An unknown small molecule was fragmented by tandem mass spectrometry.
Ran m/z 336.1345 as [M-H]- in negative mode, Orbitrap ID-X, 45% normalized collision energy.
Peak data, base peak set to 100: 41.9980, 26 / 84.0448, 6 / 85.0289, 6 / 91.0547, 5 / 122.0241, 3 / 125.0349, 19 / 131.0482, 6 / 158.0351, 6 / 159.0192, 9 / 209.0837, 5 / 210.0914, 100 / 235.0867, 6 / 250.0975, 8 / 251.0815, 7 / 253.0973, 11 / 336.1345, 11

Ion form [M-H]-; neutral M computed as 336.1345 + 1.0073 = 337.1418.
25 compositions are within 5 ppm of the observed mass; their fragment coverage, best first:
C13H20N7O2P +0.5 ppm, 100%
C12H16FN9O2 +2.0 ppm, 100%
C19H19N3O3 -2.6 ppm, 100%
C9H17F2N9O3 -1.4 ppm, 93%
C10H21FN7O3P -2.9 ppm, 93%
Candidate C19H19N3O3 preferred (-2.6 ppm, RDBE 12); candidates such as C13H20N7O2P achieve the same coverage only with more heteroatom kinds.
Main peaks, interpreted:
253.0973 C15H13N2O2-, loss of C4H5NO
210.0914 C14H12NO-, loss of C5H6N2O2
159.0192 C8H3N2O2-, loss of C11H15NO
125.0349 C5H5N2O2-, loss of C14H13NO
41.9980 CNO-, loss of C18H18N2O2; cyanate
Identification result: N-(4-{[2-(cyclopropylcarbonyl)hydrazino]carbonyl}phenyl)-2-methylbenzamide (C19H19N3O3) with SMILES c1(C(=O)NNC(=O)C2CC2)ccc(NC(=O)c2ccccc2C)cc1.
